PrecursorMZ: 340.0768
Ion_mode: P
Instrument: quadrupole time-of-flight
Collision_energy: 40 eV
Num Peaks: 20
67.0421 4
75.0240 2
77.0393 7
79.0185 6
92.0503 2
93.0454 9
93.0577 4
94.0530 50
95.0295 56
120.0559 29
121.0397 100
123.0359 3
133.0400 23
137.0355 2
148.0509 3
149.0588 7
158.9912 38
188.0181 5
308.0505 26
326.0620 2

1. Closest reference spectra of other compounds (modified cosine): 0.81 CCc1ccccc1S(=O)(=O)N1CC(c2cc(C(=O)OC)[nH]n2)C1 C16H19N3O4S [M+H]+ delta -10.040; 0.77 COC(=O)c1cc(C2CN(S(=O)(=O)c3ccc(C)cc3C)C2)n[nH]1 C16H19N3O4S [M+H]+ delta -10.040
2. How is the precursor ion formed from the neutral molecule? [M+H]+
3. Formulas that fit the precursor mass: C14H14FN3O4S (+1.8 ppm), C10H13N9OS2 (+3.2 ppm), C13H17Cl2F2N3O (-6.3 ppm), C14H17ClF3NOS (+7.0 ppm), C10H16ClFN5O3P (+9.4 ppm); 92 CHNOPSFCl formulas within 10 ppm
4. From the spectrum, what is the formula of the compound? C14H14FN3O4S
5. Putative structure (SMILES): COC(=O)c1cc(C2CN(S(=O)(=O)c3cccc(F)c3)C2)n[nH]1
